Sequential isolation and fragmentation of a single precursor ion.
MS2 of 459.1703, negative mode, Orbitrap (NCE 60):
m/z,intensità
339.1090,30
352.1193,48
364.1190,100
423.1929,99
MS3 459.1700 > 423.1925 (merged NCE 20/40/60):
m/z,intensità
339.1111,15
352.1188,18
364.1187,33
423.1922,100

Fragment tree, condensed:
C25H24ClN6O- -(ClH)-> C25H23N6O-
Adduct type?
[M+Cl]-
Elemental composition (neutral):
C25H24N6O
Structure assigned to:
meta-Hoechst
What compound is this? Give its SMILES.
CN1CCN(c2ccc3nc(-c4ccc5nc(-c6cccc(O)c6)[nH]c5c4)[nH]c3c2)CC1
